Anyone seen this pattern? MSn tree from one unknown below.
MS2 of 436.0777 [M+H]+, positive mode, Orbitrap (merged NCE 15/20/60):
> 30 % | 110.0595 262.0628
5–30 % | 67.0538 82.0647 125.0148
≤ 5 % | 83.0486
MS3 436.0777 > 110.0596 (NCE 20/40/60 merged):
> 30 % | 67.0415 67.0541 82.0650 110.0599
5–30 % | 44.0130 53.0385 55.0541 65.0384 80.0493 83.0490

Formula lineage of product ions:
C21H20ClFNO4S+ -(C15H12ClFO3S)-> C6H8NO+
Formula: C21H19ClFNO4S
Name: 2-(4-chlorophenyl)-N-[2-(4-fluoro-3-methylbenzenesulfonyl)-2-(furan-2-yl)ethyl]acetamide
Smiles: Cc1cc(S(=O)(=O)C(CNC(=O)Cc2ccc(Cl)cc2)c2ccco2)ccc1F
